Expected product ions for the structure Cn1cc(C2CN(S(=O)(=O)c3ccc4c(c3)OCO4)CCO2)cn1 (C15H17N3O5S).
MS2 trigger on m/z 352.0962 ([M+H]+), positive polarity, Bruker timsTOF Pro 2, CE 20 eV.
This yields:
83.0605	0.08
150.1031	0.08
166.0981	0.11
167.1061	1.00
184.9908	0.08
228.0333	0.14
270.0432	0.06
352.0968	0.57
Ion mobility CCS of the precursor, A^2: 180.4
